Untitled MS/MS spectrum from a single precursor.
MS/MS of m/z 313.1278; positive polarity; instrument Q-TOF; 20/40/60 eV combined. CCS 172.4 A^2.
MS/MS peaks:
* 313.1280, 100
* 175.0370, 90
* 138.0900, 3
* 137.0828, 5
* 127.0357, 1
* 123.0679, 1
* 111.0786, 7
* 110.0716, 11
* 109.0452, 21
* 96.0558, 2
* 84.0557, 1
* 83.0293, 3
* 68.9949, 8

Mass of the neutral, [M+H]+ basis: 313.1278 - 1.0073 = 312.1205 Da
42 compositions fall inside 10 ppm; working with C14H15F3N4O (+2.3 ppm; RDBE 8).
Formulas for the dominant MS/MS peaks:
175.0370 C8H6F3O+, loss of C6H10N4
110.0716 C5H8N3+, loss of C9H8F3NO
68.9949 CF3+, loss of C13H16N4O
Here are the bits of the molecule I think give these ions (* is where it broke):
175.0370 *Cc1ccc(OC(F)(F)F)cc1
68.9949 *C(F)(F)F
Final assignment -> 3-methyl-7-{[4-(trifluoromethoxy)phenyl]methyl}-5H,6H,7H,8H-[1,2,4]triazolo[4,3-a]pyrazine, C14H15F3N4O, n1nc(C)n2c1CN(Cc1ccc(OC(F)(F)F)cc1)CC2
